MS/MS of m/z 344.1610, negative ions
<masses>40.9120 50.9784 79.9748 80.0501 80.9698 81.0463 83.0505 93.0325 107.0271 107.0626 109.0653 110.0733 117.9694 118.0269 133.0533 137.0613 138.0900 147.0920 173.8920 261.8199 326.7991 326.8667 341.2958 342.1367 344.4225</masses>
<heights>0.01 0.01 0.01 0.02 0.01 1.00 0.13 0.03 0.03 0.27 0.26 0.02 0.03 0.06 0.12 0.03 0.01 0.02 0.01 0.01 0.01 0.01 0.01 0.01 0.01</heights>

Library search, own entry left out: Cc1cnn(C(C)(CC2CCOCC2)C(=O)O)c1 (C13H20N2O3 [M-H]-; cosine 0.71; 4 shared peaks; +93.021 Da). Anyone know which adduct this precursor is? [M-H]-. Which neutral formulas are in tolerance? C18H23N3O4 (-1.7 ppm), C18H29ClFNS (-3.0 ppm), C11H20F5N7 (-5.1 ppm), C15H30ClF2NOS (-6.4 ppm); 49 CHNOPSFCl formulas within 10 ppm. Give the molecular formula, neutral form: C18H23N3O4. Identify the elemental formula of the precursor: C18H22N3O4-. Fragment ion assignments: 137.0613 C8H9O2-, 133.0533 C8H7NO-, 109.0653 C7H9O-, 107.0626 C6H7N2-, 107.0271 C5H3N2O-, 83.0505 C5H7O-, 81.0463 C4H5N2-. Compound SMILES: Cc1c(C(=O)O)cnn1C1CCN(C(=O)c2occc2C(C)C)CC1. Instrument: Bruker timsTOF Pro 2. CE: 60 eV. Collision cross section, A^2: 201.0.
